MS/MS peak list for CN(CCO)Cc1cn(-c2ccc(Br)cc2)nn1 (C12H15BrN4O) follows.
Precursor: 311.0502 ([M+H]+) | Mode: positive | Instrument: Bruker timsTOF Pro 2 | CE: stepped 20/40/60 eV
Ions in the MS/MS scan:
76.0316=2
76.0762=2
78.0472=4
82.0659=2
86.0607=5
88.0764=26
100.0762=19
102.0470=28
113.0834=2
128.0501=14
129.0577=100
154.9496=4
183.9759=5
207.9761=13
283.0446=13
311.0510=15
